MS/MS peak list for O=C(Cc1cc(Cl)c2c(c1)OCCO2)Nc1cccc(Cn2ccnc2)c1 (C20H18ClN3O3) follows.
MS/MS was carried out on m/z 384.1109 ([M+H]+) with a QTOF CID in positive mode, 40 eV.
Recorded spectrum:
**high (30-100%)** 146.061 [C9H8NO+]	183.021 [C9H8ClO2+]	252.102 [C16H14NO2+]
**mid (5-30%)** 108.081 [C7H10N+]	202.042	208.077 [C14H10NO+]	224.079	236.080	238.095	280.097 [C17H14NO3+]	288.079 [C16H15ClNO2+]	316.073 [C17H15ClNO3+]
Collision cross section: 198.8
